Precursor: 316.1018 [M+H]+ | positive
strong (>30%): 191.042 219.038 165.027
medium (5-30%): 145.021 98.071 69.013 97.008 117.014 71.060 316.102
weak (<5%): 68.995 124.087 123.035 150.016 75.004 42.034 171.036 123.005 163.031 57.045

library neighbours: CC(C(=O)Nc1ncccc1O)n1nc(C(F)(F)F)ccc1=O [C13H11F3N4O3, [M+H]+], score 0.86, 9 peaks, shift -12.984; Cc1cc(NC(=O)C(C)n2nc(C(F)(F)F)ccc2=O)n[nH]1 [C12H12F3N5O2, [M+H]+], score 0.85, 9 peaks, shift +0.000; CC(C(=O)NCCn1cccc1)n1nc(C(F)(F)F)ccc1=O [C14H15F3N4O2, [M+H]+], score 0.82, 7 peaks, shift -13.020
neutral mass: 315.0943
candidate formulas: C12H12F3N5O2 (+0.7 ppm), C14H16ClF2N3O (-1.5 ppm), C10H23ClN3O2PS (+2.6 ppm), C16H20Cl2FN (-3.7 ppm); 24 CHNOPSFCl formulas within 5 ppm
formula: C12H12F3N5O2
precursor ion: C12H13F3N5O2+
smiles: CC(C(=O)Nc1cnn(C)c1)n1nc(C(F)(F)F)ccc1=O
instrument: Orbitrap ID-X, MSn scans merged into one pseudo-MS2
collision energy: stepped or merged NCE 15/20/40/60
